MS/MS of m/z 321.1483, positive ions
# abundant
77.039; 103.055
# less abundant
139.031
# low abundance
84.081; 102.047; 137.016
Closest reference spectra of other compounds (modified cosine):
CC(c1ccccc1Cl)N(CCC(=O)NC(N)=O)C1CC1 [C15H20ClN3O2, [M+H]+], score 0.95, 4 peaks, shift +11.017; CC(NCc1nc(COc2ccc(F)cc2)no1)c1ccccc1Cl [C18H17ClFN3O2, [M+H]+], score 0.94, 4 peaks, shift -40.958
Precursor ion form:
[M+H]+
Monoisotopic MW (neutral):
320.1404
Candidate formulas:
C13H24N2O5S (+1.3 ppm), C16H21ClN4O (+2.0 ppm), C16H20F4O2 (+3.4 ppm), C9H18ClFN10 (+6.8 ppm), C13H21FN2O6 (+8.3 ppm); 44 CHNOPSFCl formulas within 10 ppm
Formula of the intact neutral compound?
C16H21ClN4O
Identify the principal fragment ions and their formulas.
139.031 C8H8Cl+; 103.055 C8H7+; 102.047 C8H6+; 77.039 C6H5+
Enter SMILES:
C1CCN(CCc2ccc(Cl)cc2)CC1n1cc(CO)nn1
Instrument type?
Bruker timsTOF Pro 2
Energy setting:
60 eV
CCS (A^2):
173.6
